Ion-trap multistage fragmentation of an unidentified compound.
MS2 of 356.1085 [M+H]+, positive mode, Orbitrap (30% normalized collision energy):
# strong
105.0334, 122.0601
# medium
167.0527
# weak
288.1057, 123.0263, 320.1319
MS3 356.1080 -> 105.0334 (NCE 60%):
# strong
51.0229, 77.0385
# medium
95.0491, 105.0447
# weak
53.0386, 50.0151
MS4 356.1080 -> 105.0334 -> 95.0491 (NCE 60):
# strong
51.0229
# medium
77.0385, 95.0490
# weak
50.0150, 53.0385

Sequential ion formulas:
C17H23ClNO3S+ -(C10H18ClNO2S)-> C7H5O+
{"formula": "C17H22ClNO3S", "class": "Benzene and substituted derivatives / Benzoic acids and derivatives", "smiles": "COC(=O)CCCCC1SCC(NC(=O)c2ccccc2)C1Cl"}
